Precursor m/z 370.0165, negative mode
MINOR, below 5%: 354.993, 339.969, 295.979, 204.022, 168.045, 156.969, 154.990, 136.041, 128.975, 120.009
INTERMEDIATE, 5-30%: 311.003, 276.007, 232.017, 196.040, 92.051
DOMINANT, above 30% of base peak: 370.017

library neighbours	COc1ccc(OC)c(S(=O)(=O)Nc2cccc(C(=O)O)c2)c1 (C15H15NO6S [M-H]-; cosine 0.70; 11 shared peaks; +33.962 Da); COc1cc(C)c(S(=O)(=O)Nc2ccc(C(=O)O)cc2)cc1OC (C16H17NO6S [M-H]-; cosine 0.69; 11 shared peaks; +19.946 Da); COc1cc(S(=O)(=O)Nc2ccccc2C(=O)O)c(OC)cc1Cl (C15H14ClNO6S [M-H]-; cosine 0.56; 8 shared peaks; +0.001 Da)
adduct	[M-H]-
formula	C15H14ClNO6S
smiles	COc1cc(S(=O)(=O)Nc2ccc(C(=O)O)cc2)c(OC)cc1Cl
name	4-(4-chloro-2,5-dimethoxybenzenesulfonamido)benzoic acid
instrument	Bruker timsTOF Pro 2
collision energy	stepped 20/40/60 eV
ccs	180.6
